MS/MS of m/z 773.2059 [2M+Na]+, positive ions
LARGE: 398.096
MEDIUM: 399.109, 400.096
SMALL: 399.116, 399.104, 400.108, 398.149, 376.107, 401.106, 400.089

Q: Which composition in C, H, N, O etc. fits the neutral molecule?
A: C18H21N3O2S2
Q: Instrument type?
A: Bruker timsTOF Pro 2
Q: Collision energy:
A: 60 eV
Q: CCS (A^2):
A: 274.6
